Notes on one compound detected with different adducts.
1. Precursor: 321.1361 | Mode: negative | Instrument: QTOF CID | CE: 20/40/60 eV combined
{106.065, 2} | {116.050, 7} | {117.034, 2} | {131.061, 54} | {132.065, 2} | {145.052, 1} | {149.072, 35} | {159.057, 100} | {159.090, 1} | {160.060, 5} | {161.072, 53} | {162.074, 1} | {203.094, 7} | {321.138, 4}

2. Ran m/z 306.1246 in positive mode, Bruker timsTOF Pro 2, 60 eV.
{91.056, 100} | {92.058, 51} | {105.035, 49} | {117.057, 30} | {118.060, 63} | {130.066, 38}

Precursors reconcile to 322.1434 from 321.1361 as [M-H]-; 322.1439 from 306.1246 as [M+H-NH3]+.
Provide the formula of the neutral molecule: C18H18N4O2. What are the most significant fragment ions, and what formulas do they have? from the [M+H-NH3]+ precursor, 130.066 C9H8N+; 117.057 C8H7N+; 105.035 C7H5O+; 91.056 C7H7+. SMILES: Cc1cccc(NCc2nnc(Cc3ccccc3)o2)c1C(N)=O.
